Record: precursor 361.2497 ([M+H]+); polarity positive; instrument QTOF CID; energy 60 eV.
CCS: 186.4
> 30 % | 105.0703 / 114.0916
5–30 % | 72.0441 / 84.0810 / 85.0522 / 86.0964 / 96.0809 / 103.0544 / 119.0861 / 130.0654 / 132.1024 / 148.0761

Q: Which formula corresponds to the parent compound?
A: C21H32N2O3
Q: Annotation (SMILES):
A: CC(O)C1CN(C(=O)NCCc2ccc(C3CCCCC3)cc2)CCO1
